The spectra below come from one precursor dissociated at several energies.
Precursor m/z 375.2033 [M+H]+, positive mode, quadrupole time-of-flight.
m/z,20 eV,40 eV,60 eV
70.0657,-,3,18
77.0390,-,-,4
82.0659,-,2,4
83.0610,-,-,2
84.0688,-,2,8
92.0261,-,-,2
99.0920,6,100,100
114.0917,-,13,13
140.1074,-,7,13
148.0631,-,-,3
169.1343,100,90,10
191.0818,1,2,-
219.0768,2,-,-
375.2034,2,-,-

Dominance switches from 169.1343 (C9H17N2O+) to 99.0920 (C5H11N2+) across the collision energy range.
What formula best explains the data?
C19H26N4O4
Please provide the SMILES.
COc1ccc(OCc2noc(CN3CCN(C(=O)C(C)C)CC3)n2)cc1
